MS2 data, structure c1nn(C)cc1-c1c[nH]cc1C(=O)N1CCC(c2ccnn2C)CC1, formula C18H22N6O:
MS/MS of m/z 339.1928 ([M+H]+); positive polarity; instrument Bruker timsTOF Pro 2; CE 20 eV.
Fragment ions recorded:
174.067 100
339.193 27
166.134 9
192.113 5
CCS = 186.7
